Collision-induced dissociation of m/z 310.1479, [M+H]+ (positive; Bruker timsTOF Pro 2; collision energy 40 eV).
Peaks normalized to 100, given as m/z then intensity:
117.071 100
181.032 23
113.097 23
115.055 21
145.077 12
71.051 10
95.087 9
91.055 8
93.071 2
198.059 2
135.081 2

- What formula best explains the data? C16H23NO3S
- Substructures: sulfonamide, benzene ring
- Proposed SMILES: CC(NS(=O)(=O)c1ccc2c(c1)CCC2)C1CCCOC1
